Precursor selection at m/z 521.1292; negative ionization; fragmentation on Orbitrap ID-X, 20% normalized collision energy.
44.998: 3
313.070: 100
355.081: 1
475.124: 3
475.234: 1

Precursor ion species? [M+HCOO]-. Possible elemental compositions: C28H20N4O2S (+0.6 ppm), C20H30ClN2O5PS (+1.8 ppm), C23H24O11 (-1.8 ppm), C18H28Cl2F6O3 (-2.0 ppm), C25H18F2N4O4 (+2.9 ppm); 196 CHNOPSFCl formulas within 5 ppm. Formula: C23H24O11. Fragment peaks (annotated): 44.998 CHO2-. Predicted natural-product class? Shikimates and Phenylpropanoids > Flavonoids > Flavones. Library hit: Cirsimarin. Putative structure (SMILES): COc1cc2oc(-c3ccc(OC4OC(CO)C(O)C(O)C4O)cc3)cc(=O)c2c(O)c1OC. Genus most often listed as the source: Cirsium.
